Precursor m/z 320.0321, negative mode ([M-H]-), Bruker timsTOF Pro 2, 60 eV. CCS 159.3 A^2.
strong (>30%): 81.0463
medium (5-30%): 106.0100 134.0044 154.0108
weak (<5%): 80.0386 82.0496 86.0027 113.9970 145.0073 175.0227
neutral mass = 321.0395
formula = C11H10F3N3O3S
precursor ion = C11H9F3N3O3S-
fragments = 154.0108 C7H2F2NO-; 145.0073 C4H5N2O2S-; 134.0044 C7HFNO-; 81.0463 C4H5N2-
groups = phenol; aniline nitrogen; sulfonamide; benzene ring; pyrazole; trifluoromethyl
smiles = Cc1[nH]ncc1S(=O)(=O)Nc1cc(C(F)(F)F)ccc1O
